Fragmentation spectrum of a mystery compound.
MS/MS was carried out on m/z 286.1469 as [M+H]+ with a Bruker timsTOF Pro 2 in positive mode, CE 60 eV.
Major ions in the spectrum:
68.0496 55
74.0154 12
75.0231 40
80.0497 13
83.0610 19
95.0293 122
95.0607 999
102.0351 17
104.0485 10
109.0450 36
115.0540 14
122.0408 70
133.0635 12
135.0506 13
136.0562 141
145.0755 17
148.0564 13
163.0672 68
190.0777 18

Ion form [M+H]+; neutral M computed as 286.1469 - 1.0073 = 285.1396.
With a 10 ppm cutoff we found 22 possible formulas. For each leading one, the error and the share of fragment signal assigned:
C12H17F2N5O -1.7 ppm, 98%
C15H16FN5 +2.3 ppm, 99%
C14H21ClFN3 -4.1 ppm, 90%
C12H20FN5S -9.5 ppm, 98%
Formula C15H16FN5 matches the most product ion signal (+2.3 ppm, 10 rings plus double bonds).
Consistent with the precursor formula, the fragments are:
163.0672 C9H8FN2+, loss of C6H9N3
109.0450 C7H6F+, loss of C8H11N5; fluorobenzyl
95.0607 C5H7N2+, loss of C10H10FN3
95.0293 C6H4F+, loss of C9H13N5
75.0231 C6H3+, loss of C9H14FN5
Cleavage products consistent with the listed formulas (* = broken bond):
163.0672 *c1cnn(-c2ccccc2F)c1*
95.0607 *Cc1ccnn1C
95.0293 *c1ccccc1F
75.0231 *c1ccccc1*
Output: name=1-(2-fluorophenyl)-5-methyl-N-[(1-methyl-1H-pyrazol-5-yl)methyl]-1H-pyrazol-4-amine; formula=C15H16FN5; smiles=c1cnn(C)c1CNc1cnn(-c2ccccc2F)c1C
